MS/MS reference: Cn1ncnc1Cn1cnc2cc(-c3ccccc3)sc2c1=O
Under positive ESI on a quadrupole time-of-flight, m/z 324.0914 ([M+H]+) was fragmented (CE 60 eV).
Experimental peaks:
strong (>30%): 96.056 [C4H6N3+]
medium (5-30%): 69.045 140.050
weak (<5%): 115.054 171.027 212.016 [C12H6NOS+]
